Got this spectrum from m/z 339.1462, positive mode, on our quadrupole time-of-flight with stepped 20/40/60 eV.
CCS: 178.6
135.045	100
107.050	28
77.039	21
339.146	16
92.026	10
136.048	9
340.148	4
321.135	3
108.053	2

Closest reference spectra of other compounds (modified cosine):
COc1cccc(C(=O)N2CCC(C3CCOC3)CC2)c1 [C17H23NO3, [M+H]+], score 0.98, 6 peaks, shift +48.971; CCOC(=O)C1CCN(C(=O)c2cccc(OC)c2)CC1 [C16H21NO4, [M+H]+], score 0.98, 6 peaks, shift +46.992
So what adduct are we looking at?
[M+H]+
Calc. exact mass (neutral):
338.1379
Molecular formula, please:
C18H18N4O3
Precursor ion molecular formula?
C18H19N4O3+
Interpreted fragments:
321.135 C18H17N4O2+, 135.045 C8H7O2+, 107.050 C7H7O+, 77.039 C6H5+
What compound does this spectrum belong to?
3-methoxy-N-{3-[2-(1H-1,2,4-triazol-1-yl)ethoxy]phenyl}benzamide
Elucidated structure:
COc1cccc(C(=O)Nc2cccc(OCCn3cncn3)c2)c1
